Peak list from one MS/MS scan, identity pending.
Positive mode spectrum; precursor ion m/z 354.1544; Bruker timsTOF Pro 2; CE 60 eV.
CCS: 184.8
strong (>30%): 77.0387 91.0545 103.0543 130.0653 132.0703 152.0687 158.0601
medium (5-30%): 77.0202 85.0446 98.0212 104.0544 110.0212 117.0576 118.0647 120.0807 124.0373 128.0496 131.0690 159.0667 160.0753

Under [M+H]+, neutral M equals 354.1544 - 1.0073 = 353.1471 Da.
Only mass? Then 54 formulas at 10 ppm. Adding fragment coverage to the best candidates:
C12H20N9O2P -1.8 ppm, 95%
C16H18F3N5O +2.2 ppm, 94%
C13H20ClN9O -2.3 ppm, 94%
Coverage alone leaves C16H18F3N5O and C12H20N9O2P tied. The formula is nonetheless C16H18F3N5O (+2.2 ppm, RDBE 9).
Fragments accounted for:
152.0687 C6H9F3N+, loss of C10H10N4O
124.0373 C4H5F3N+, loss of C12H14N4O
98.0212 C2H3F3N+, loss of C14H16N4O
91.0545 C7H7+, loss of C9H12F3N5O
77.0387 C6H5+, loss of C10H14F3N5O; phenyl
Structural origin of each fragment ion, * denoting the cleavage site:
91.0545 *c1cccc(C)c1
77.0387 *c1cccc(*)c1
Answer: C16H18F3N5O, C(F)(F)(F)C1CCC(N)CN1C(=O)c1cn(-c2cccc(C)c2)nn1
